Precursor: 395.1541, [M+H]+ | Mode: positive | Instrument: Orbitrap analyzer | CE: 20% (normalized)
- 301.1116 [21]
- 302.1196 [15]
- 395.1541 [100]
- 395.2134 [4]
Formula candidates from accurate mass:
C21H22N4O2S (+1.2 ppm), C13H26N6O4S2 (+2.9 ppm), C20H27ClN2O2S (-3.4 ppm), C16H28ClF4O2P (+4.2 ppm); 69 CHNOPSFCl formulas within 5 ppm
Formula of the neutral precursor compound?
C21H22N4O2S
Major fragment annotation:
301.1116 C15H17N4OS+
Q: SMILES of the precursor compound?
Nn1c(COc2ccccc2)nnc1SCC(=O)c1ccc2c(c1)CCCC2
Can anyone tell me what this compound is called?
2-{[4-amino-5-(phenoxymethyl)-4H-1,2,4-triazol-3-yl]sulfanyl}-1-(5,6,7,8-tetrahydro-2-naphthalenyl)ethanone
